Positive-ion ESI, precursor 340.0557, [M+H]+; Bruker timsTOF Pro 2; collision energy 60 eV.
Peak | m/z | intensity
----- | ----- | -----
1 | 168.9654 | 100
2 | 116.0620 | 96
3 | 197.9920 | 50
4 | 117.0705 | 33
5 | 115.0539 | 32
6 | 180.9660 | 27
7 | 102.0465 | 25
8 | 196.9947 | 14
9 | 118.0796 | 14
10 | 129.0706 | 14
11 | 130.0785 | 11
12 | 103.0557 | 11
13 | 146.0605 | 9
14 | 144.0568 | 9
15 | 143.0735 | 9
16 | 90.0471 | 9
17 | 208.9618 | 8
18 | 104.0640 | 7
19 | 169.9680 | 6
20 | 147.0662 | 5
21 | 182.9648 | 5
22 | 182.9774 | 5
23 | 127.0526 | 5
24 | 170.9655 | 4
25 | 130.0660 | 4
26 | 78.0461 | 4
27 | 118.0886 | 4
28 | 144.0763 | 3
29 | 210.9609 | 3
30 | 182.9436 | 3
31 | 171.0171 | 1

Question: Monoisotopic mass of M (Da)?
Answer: 339.0470
Question: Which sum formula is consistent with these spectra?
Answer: C15H18BrNO3
Question: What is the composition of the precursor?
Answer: C15H19BrNO3+
Question: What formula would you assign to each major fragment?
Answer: 197.9920 C8H9BrN+, 180.9660 C8H6Br+, 168.9654 C7H6Br+, 118.0796 C9H10+, 117.0705 C9H9+, 116.0620 C9H8+, 115.0539 C9H7+, 102.0465 C8H6+
Question: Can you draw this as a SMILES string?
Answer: CCC(O)CN1C(=O)CC(C)(c2ccc(Br)cc2)C1=O
